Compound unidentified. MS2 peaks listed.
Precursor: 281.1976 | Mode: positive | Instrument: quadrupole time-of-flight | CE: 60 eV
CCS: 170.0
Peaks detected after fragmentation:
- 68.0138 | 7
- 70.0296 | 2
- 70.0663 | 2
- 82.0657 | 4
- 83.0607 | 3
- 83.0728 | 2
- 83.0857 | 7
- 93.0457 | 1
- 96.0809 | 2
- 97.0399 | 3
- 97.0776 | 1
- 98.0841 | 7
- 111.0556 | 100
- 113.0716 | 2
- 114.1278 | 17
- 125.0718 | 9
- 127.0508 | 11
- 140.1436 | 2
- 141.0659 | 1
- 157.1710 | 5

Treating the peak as [M+H]+ leaves a neutral of 281.1976 - 1.0073 = 280.1903 Da.
Candidates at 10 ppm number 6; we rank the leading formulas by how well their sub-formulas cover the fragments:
C14H24N4O2 +1.4 ppm, 99%
C9H25ClN8 +4.5 ppm, 29%
C11H25FN4O3 -2.7 ppm, 22%
C12H29N2O3P -4.5 ppm, 22%
C13H29ClN2O2 -5.1 ppm, 12%
m/z 125.0718 unexplained by C9H25ClN8; explained by C14H24N4O2 as C6H9N2O+.
Note: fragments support C14H24N4O2 best. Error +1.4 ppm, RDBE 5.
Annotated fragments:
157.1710 C9H21N2+, loss of C5H4N2O2
127.0508 C5H7N2O2+, loss of C9H18N2
125.0718 C6H9N2O+, loss of C8H16N2O
114.1278 C7H16N+, loss of C7H9N3O2
111.0556 C5H7N2O+, loss of C9H18N2O
98.0841 C5H10N2+, loss of C9H15N2O2
83.0857 C6H11+, loss of C8H14N4O2
82.0657 C5H8N+, loss of C9H17N3O2
68.0138 C3H2NO+, loss of C11H23N3O
Fragments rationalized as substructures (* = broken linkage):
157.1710 *N1CCN(C)CC1CC(C)C
127.0508 *C(=O)Cc1nonc1C
125.0718 *C(=O)N1CCN(C)CC1*
114.1278 *C(CC(C)C)CN(*)C
The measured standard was 2-(4-methyl-1,2,5-oxadiazol-3-yl)-1-[4-methyl-2-(2-methylpropyl)piperazin-1-yl]ethan-1-one (C14H24N4O2), SMILES Cc1nonc1CC(=O)N1CCN(C)CC1CC(C)C.
